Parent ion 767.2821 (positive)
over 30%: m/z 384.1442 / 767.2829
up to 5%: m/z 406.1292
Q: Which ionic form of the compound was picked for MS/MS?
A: [2M+H]+
Q: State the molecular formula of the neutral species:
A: C17H17F4N5O
Q: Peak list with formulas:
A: 384.1442 C17H18F4N5O+
Q: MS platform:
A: Bruker timsTOF Pro 2
Q: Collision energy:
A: 20 eV
Q: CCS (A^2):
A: 256.0
